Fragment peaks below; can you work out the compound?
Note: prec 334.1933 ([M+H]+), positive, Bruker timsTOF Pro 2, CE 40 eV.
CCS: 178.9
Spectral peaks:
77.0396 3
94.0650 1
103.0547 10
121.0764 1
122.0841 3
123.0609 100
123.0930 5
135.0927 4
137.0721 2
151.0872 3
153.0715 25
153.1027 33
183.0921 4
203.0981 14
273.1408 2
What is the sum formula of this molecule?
C18H24FN3O2
What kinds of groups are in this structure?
methoxy, secondary amine, benzene ring, pyrazole, aryl fluoride
Report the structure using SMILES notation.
COCc1cc(CNCC2CCOC2c2ccnn2C)ccc1F
